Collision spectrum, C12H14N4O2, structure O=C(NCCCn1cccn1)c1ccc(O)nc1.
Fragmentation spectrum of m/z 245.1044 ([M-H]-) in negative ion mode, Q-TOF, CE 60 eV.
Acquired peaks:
149.036(0.03) C7H5N2O2-; 121.019(0.02) C6H3NO2-; 119.024(0.15) C6H3N2O-; 94.030(1.00) C5H4NO-; 93.022(0.13)
Collision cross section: 163.1
